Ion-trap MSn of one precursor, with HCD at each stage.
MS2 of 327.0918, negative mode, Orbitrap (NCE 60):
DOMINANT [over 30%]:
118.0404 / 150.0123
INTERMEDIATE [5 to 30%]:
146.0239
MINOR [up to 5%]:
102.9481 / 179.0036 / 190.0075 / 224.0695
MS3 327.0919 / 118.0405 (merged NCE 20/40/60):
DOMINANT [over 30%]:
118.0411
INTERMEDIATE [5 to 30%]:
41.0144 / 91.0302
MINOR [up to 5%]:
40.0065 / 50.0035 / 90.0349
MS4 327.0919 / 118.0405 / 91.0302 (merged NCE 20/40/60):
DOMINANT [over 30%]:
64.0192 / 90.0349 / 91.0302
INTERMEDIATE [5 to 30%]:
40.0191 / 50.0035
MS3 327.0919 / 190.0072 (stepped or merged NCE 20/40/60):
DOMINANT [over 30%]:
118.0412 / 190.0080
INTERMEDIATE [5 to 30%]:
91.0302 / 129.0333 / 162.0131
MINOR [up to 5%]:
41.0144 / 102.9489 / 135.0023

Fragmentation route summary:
C16H15N4O2S-, minus C10H11NO2S gives C6H4N3-, minus CHN gives C5H3N2-
C16H15N4O2S-, minus C8H11NO gives C8H4N3OS-
1. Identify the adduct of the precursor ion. [M-H]-
2. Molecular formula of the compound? C16H16N4O2S
3. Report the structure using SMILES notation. CCOc1ccc(NC(=O)CSc2nnc3ccccn23)cc1
